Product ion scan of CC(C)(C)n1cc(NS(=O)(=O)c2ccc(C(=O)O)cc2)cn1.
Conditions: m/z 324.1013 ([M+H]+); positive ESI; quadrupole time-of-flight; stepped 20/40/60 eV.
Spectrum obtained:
268.0393 (100%) 82.0405 (17%) 83.0482 (9%) 250.0283 (7%) 121.0289 (6%) 270.0367 (6%) 168.9960 (5%) 186.0669 (5%)
CCS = 179.8
